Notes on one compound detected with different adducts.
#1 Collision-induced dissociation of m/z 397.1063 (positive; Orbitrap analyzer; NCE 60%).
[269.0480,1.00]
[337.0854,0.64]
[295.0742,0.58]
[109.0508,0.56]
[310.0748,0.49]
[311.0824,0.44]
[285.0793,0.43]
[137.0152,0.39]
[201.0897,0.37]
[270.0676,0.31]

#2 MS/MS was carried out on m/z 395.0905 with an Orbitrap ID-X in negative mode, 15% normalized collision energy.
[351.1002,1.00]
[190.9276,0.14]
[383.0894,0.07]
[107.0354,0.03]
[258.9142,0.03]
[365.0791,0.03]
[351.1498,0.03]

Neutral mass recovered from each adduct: 396.0990 from 397.1063 as [M+H]+, 396.0978 from 395.0905 as [M-H]-.
formula	C20H17ClN4O3
fragments	from the [M-H]- precursor, 383.0894 C19H16ClN4O3-, 365.0791 C19H14ClN4O2-, 351.1002 C19H16ClN4O-
smiles	O(C)c1ccc2c(c1)C(c1ccc(Cl)cc1)=NC(CC(=O)O)c1nnc(C)n1-2
name	I-BET762 carboxylic acid
